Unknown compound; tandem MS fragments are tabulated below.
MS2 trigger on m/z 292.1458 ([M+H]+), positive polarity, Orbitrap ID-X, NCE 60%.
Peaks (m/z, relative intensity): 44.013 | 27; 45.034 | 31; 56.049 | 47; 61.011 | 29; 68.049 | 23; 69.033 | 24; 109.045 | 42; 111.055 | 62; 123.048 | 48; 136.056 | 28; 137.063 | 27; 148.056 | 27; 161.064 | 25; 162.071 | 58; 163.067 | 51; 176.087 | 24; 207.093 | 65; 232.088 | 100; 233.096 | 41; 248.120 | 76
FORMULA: C15H18FN3O2
GROUPS: lactam, aniline nitrogen, benzene ring, morpholine, aryl fluoride
SMILES: CC1CC(=O)NN=C1c1ccc(N2CCOCC2)c(F)c1
